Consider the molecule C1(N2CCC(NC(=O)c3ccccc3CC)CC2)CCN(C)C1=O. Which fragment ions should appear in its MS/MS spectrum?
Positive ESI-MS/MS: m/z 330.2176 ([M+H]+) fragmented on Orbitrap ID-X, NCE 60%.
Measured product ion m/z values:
133.064:1.00 <C9H9O+>
127.086:0.12 <C6H11N2O+>
115.054:0.16 <C9H7+>
110.096:0.09 <C7H12N+>
105.069:0.63 <C8H9+>
103.054:0.08 <C8H7+>
99.091:0.09 <C5H11N2+>
98.060:0.05 <C5H8NO+>
95.049:0.03 <C6H7O+>
91.054:0.14 <C7H7+>
84.081:0.02 <C5H10N+>
79.054:0.14 <C6H7+>
70.065:0.02 <C4H8N+>
58.065:0.09 <C3H8N+>
55.054:0.04 <C4H7+>
55.018:0.11 <C3H3O+>
44.049:0.06 <C2H6N+>
